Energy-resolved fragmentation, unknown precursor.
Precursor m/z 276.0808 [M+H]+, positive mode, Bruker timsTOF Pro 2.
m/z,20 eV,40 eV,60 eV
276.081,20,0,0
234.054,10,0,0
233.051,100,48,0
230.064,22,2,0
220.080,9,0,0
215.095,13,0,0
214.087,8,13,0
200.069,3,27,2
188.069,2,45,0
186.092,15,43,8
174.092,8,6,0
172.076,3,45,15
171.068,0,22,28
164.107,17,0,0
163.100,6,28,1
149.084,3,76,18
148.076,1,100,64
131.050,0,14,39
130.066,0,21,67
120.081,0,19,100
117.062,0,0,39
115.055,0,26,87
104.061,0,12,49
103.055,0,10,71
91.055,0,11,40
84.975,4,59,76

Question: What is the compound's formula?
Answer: C13H13N3O2S
Question: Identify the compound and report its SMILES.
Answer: COc1ccc2c(c1NC(=O)c1csnn1)CCC2
